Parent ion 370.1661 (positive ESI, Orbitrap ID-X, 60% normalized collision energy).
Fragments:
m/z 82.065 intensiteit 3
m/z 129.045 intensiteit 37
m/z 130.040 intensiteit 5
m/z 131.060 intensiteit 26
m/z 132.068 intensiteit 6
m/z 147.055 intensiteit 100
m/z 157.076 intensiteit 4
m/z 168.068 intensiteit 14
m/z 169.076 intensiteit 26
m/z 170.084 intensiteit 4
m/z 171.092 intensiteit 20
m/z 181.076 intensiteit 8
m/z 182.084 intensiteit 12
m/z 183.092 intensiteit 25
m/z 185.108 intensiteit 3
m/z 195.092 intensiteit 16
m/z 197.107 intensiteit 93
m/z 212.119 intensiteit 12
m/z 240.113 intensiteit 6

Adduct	[M+H]+
Formula	C22H19N5O
Smiles	N1(C(=O)c2cnc3ccccc3n2)CCC(c2ccc3cccnc3n2)CC1
